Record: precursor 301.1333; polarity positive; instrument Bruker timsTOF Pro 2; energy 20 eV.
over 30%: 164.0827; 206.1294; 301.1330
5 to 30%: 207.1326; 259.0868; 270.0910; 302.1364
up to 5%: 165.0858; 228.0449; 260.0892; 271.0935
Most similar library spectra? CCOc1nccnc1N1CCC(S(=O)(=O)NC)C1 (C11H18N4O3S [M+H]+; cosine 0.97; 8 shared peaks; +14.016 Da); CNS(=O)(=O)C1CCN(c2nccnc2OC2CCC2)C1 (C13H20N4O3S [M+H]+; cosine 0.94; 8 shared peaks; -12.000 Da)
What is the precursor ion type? [M+H]+
Possible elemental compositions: C12H26ClO4P (+1.0 ppm), C12H20N4O3S (+1.4 ppm), C7H15F3N8O2 (-3.3 ppm), C11H25ClN2O3S (-4.7 ppm); 37 CHNOPSFCl formulas within 10 ppm
Formula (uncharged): C12H20N4O3S
MS2 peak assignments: 259.0868 C9H15N4O3S+; 206.1294 C11H16N3O+; 164.0827 C8H10N3O+
Functional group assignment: sulfonamide, pyrrolidine
2D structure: CCCOc1nccnc1N1CCC(S(=O)(=O)NC)C1
